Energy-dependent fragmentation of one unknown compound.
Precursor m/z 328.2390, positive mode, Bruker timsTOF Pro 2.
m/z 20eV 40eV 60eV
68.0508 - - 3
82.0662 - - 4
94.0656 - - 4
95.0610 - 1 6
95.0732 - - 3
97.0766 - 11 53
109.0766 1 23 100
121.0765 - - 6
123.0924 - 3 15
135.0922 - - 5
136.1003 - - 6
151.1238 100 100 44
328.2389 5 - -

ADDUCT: [M+H]+
FRAGMENTS: 151.1238 C9H15N2+; 123.0924 C7H11N2+; 97.0766 C5H9N2+
FORMULA: C20H29N3O
SMILES: O(C)c1cccc2c1CCN(Cc1cn(C)nc1C(C)(C)C)CC2
